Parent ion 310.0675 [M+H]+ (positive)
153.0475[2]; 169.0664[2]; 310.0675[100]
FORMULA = C13H15N3O2S2
GROUPS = sulfonamide; benzene ring; pyrrolidine; thiazole
SMILES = O=S(=O)(NC1CCN(c2nccs2)C1)c1ccccc1
INSTRUMENT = Orbitrap ID-X
COLLISION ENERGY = 20% (normalized)
